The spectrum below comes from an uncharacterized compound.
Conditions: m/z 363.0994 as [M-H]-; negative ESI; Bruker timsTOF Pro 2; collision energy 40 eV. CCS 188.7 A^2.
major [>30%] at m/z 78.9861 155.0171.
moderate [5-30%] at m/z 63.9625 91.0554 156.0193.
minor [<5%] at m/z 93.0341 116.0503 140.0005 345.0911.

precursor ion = C15H18F3N2O3S-
fragments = 155.0171 C7H7O2S-, 78.9861 CH3O2S-, 63.9625 O2S-
formula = C15H19F3N2O3S
smiles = C1CC(NC(=O)c2ccccc2S(C)(=O)=O)CCN1CC(F)(F)F
